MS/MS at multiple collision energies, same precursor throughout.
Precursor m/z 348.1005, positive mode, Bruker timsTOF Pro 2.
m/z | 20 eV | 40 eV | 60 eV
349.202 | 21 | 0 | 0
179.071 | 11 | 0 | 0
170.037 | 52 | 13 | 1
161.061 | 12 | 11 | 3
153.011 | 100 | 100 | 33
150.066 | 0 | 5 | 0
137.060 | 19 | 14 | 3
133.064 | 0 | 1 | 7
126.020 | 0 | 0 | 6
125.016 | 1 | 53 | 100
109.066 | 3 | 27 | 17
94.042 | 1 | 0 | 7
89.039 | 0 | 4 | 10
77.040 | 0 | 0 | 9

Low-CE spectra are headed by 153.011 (C8H6ClO+); high-CE spectra are headed by 125.016 (C7H6Cl+).
{"adduct": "[M+H]+", "formula": "C18H18ClNO4", "smiles": "COc1cccc(C(CC(=O)O)NC(=O)c2ccc(Cl)cc2C)c1"}
